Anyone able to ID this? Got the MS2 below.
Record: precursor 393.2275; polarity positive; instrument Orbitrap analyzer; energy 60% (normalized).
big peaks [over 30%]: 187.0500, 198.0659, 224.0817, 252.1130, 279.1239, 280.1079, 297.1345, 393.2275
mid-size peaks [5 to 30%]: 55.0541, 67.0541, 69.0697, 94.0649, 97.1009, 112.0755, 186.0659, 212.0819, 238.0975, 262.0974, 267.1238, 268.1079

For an [M+H]+ ion, the uncharged species has mass 393.2275 - 1.0073 = 392.2202 Da.
Only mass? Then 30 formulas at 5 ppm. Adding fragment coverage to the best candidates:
C13H26F2N10O2 -1.5 ppm, 76%
C23H28N4O2 -2.6 ppm, 100%
C14H30FN8O2P -2.8 ppm, 72%
C15H30ClFN8O -3.3 ppm, 69%
C16H33F4N2O2P -3.5 ppm, 79%
Looks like C23H28N4O2 is the answer: fragments fit, -2.6 ppm, RDBE 12.
Annotated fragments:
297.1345 C16H17N4O2+, loss of C7H12
280.1079 C16H14N3O2+, loss of C7H15N
279.1239 C16H15N4O+, loss of C7H14O
252.1130 C15H14N3O+, loss of C8H15NO
198.0659 C11H8N3O+, loss of C12H21NO
Conclusion: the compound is O=C(NC1CCCCCC1)C1CCCN(c2ncnc3c2oc2ccccc23)C1, formula C23H28N4O2.
